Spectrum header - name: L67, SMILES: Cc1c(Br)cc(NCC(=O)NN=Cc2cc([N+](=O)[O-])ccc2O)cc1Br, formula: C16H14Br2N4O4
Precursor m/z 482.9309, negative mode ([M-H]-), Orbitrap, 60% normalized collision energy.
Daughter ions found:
|m/z|RelativeIntensity (%)|
|---|---|
|78.9185|100|
|132.0328|6|
|133.0168|13|
|138.0196|12|
|151.0275|6|
|162.0309|35|
|163.0149|23|
|165.0305|15|
